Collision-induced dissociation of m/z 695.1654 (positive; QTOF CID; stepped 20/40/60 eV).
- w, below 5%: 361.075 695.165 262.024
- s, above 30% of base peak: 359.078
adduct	[2M+Na]+
neutral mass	336.0877
formula	C16H17ClN2O4
